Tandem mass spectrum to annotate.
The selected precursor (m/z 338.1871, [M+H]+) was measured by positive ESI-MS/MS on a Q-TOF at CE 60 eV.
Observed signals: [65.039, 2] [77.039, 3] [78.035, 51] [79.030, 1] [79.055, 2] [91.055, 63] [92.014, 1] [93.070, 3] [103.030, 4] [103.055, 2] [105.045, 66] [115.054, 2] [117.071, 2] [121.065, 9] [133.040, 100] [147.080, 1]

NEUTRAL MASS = 337.1790
PRECURSOR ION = C20H24N3O2+
FRAGMENTS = 133.040 C7H5N2O+; 105.045 C6H5N2+; 91.055 C7H7+
DIAGNOSTIC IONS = 91.055 = benzyl/tropylium; 77.039 = phenyl
FORMULA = C20H23N3O2
RDBE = 11
SMILES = COc1ccccc1CC1CCCN(C(=O)c2cc(C#N)cn2C)C1
